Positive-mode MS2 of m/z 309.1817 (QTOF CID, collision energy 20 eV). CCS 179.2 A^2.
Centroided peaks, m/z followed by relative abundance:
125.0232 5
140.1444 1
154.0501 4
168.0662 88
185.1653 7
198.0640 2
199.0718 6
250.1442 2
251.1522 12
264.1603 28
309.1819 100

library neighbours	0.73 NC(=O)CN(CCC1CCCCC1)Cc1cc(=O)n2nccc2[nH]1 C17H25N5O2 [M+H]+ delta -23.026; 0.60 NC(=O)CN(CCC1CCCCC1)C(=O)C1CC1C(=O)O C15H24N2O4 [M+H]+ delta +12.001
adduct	[M+H]+
formula	C16H24N2O4
fragments	264.1603 C15H22NO3+, 251.1522 C14H21NO3+, 168.0662 C8H10NO3+
smiles	NC(=O)CN(CCC1CCCCC1)Cc1cc(=O)c(O)co1
